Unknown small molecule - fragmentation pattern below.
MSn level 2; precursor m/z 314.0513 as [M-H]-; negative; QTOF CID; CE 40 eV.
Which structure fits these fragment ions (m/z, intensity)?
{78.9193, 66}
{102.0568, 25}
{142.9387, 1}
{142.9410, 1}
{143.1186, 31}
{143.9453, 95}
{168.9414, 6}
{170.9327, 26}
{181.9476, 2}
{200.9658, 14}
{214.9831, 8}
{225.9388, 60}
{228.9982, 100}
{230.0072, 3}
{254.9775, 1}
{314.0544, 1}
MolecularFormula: C12H18BrN3O2. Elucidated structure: CCN(CC(=O)NC(C)C)C(=O)c1cc(Br)c[nH]1. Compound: 2-[1-(4-bromo-1H-pyrrol-2-yl)-N-ethylformamido]-N-(propan-2-yl)acetamide.
